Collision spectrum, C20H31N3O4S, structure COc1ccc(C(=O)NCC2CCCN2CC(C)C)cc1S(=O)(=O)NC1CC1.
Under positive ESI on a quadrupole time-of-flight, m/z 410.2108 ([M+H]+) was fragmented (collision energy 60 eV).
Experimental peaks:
30-100%: 84.082	105.034	106.042	140.144	254.049. 5-30%: 77.039	86.097	104.026	126.129	130.066	133.029	134.037	135.045	166.981	199.007. 0-5%: 289.191.
